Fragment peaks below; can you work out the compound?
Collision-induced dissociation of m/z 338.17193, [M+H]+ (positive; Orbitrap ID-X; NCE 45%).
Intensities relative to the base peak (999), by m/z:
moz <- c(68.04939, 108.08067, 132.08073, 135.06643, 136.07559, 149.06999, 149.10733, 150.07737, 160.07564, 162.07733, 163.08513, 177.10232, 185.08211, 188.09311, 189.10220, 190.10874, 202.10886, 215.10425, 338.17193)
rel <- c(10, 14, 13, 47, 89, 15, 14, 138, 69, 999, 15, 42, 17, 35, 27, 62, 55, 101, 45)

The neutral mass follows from [M+H]+ as 338.17193 - 1.0073 = 337.1647 Da.
Exam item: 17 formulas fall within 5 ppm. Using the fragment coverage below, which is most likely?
C17H19N7O -1.3 ppm, 100%
C12H19F4N7 +2.5 ppm, 21%
C14H20FN7O2 -4.7 ppm, 100%
Candidate C17H19N7O preferred (-1.3 ppm, RDBE 12); candidates such as C14H20FN7O2 achieve the same coverage only with more heteroatom kinds.
Which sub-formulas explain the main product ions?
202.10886 C10H12N5+, loss of C7H8N2O
190.10874 C9H12N5+, loss of C8H8N2O
177.10232 C10H13N2O+, loss of C7H7N5
162.07733 C7H8N5+, loss of C10H12N2O
160.07564 C10H10NO+, loss of C7H10N6
150.07737 C6H8N5+, loss of C11H12N2O
135.06643 C6H7N4+, loss of C11H13N3O
Observed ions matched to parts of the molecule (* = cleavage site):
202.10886 *CC1CN(c2ccc3nnc(C)n3n2)C1
190.10874 *C1CN(c2ccc3nnc(C)n3n2)C1
150.07737 *N(*)c1ccc2nnc(C)n2n1
135.06643 *c1ccc2nnc(C)n2n1
Match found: C17H19N7O / Cc1nnc2ccc(N3CC(Cn4nc5c(cc4=O)CCC5)C3)nn12
